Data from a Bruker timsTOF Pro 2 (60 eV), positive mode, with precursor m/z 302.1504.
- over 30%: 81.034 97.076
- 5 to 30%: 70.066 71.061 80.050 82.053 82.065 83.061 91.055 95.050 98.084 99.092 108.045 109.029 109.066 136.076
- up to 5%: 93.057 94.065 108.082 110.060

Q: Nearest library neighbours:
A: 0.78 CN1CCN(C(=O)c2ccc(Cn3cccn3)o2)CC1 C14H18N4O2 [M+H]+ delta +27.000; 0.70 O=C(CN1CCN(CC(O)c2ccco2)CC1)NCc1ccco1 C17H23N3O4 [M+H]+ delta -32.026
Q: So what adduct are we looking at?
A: [M+H]+
Q: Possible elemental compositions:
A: C16H19N3O3 (+1.6 ppm), C14H21F2N3S (+2.3 ppm), C14H18F3N3O (+9.7 ppm); 31 CHNOPSFCl formulas within 10 ppm
Q: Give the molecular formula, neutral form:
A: C16H19N3O3
Q: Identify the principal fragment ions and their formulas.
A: 108.045 C6H6NO+; 99.092 C5H11N2+; 97.076 C5H9N2+; 81.034 C5H5O+; 80.050 C5H6N+
Q: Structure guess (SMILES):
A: CC1CN(C(=O)c2ccc(Cn3ccccc3=O)o2)CCN1
